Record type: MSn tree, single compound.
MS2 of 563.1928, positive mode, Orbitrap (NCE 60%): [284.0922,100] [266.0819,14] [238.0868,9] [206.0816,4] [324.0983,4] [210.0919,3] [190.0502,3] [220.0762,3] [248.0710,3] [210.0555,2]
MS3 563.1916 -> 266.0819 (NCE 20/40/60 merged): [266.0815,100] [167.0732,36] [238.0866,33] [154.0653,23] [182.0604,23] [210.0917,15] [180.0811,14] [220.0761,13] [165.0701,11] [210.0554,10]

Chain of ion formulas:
C32H27N4O6+ -(C16H15N3O3)-> C16H12NO3+
{"adduct": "[M+H]+", "formula": "C32H26N4O6", "smiles": "COc1cc2nccc(Oc3ccc(NC(=O)c4cc5c(n(-c6ccccc6)c4=O)CCCC5=O)nc3)c2cc1OC"}
